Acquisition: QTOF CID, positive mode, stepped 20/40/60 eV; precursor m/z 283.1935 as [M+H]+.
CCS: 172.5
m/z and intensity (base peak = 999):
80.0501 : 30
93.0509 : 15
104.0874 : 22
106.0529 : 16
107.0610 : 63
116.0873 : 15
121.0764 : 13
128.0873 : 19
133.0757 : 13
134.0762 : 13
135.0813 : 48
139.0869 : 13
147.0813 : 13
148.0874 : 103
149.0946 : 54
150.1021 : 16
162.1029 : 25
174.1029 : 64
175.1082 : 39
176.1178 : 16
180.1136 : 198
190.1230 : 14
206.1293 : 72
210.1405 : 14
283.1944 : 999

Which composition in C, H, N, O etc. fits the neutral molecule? C14H23FN4O. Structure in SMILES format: Cc1cc(N2CCN(CCCF)CC2)nc(COC)n1.
